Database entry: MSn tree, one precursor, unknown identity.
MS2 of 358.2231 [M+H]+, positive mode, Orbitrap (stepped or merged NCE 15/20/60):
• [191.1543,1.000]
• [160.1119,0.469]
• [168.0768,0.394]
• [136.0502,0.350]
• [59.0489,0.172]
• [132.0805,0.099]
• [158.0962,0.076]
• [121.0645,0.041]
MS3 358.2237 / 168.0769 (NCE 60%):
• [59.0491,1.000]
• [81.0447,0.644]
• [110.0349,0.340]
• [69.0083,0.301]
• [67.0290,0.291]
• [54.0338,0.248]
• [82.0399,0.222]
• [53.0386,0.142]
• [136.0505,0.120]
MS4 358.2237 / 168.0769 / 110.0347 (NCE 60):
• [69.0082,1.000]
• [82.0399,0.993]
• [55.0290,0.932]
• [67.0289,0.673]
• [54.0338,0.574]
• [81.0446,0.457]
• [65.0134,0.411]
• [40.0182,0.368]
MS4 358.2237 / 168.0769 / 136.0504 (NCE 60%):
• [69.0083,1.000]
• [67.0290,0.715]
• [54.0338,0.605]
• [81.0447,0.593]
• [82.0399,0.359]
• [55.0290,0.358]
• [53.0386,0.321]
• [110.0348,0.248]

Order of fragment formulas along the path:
C19H28N5O2+, minus C12H18N2 gives C7H10N3O2+, minus C3H6O gives C4H4N3O+
C19H28N5O2+, minus C12H18N2 gives C7H10N3O2+, minus CH4O gives C6H6N3O+
formula	C19H27N5O2
smiles	COCCn1ccc(NC(=O)N(C)C2CCCN(c3ccccc3)C2)n1
